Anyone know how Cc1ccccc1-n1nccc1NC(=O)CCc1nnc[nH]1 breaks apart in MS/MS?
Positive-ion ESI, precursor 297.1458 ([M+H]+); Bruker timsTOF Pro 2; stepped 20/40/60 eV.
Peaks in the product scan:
Abundant (over 30%): 96.0561 / 124.0510 / 174.1033 | Less abundant (5 to 30%): 120.0812 / 130.0657 / 132.0686 / 133.0764 / 147.0921 / 297.1465 | Low abundance (up to 5%): 91.0547 / 93.0707 / 103.0547 / 106.0656 / 142.0529 / 157.0763 / 159.0796
CCS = 164.7
